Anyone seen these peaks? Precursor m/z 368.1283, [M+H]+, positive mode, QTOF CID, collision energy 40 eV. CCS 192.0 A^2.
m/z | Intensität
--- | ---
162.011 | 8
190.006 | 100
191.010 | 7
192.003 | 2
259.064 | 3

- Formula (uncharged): C19H18ClN5O
- Give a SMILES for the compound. Cc1nccc(N2CCN(C(=O)c3ccc(Cl)c4cccnc34)CC2)n1
- Best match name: 5-chloro-8-[4-(2-methylpyrimidin-4-yl)piperazine-1-carbonyl]quinoline
